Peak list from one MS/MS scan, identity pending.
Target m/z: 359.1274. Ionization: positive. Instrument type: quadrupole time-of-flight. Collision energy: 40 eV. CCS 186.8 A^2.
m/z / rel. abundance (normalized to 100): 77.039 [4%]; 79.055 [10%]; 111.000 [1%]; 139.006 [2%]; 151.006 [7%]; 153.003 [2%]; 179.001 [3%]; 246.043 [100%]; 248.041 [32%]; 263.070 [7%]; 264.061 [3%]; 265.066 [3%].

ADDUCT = [M+H]+
FORMULA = C18H19ClN4O2
SMILES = O=C(NC1C=CC(CO)C1)c1nc(C2CC2)n(-c2ccccc2Cl)n1
